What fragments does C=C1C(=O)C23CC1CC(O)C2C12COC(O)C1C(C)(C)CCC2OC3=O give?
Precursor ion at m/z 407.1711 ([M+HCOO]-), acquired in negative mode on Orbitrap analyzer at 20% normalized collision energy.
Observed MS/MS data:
major, >30%: 44.998, 361.166, 407.171 | minor, <5%: 313.144
